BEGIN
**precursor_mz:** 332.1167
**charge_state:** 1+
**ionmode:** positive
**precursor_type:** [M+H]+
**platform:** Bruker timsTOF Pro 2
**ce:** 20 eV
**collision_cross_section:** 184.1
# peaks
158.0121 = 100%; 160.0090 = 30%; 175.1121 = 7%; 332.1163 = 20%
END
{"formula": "C17H18ClN3O2", "rdbe": "10", "smiles": "CCOc1ccc(C2=CCN(c3cn[nH]c(=O)c3Cl)CC2)cc1"}
